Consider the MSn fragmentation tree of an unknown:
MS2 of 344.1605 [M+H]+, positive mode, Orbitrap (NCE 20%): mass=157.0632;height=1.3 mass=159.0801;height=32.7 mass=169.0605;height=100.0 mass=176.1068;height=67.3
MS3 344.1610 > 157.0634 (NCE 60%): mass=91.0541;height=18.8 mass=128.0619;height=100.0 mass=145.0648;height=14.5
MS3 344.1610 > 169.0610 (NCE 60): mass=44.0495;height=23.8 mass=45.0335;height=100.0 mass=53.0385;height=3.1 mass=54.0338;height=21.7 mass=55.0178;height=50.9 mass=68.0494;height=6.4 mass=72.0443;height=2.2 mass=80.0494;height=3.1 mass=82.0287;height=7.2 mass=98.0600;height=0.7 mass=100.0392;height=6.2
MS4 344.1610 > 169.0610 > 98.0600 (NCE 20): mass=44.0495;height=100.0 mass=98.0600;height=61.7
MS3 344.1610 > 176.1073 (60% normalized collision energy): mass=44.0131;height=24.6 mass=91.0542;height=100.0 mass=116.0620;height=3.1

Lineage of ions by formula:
C18H22N3O4+ -(C11H13NO)-> C7H9N2O3+
C18H22N3O4+ -(C7H8N2O3)-> C11H14NO+
{"formula": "C18H21N3O4", "smiles": "O=C(NCc1cn(CCO)c(=O)[nH]c1=O)c1ccc2c(c1)CCCC2"}
